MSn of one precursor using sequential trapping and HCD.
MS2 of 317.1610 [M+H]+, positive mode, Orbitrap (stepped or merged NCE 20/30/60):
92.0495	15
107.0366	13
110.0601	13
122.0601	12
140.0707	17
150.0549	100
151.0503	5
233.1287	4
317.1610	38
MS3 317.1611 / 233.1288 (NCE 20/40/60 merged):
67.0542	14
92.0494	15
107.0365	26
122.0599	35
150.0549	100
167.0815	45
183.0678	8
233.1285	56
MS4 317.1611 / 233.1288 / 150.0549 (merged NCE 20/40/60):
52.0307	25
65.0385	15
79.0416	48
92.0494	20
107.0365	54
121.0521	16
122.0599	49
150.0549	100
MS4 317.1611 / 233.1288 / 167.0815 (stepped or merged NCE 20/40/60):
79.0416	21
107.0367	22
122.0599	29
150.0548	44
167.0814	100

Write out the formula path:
C16H21N4O3+, minus C3H4N2O gives C13H17N2O2+, minus C5H9N gives C8H8NO2+
C16H21N4O3+, minus C3H4N2O gives C13H17N2O2+, minus C5H6 gives C8H11N2O2+
What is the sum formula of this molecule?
C16H20N4O3
Any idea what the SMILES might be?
COc1cncc(C(=O)NC2CCCC2Oc2cn[nH]c2)c1C
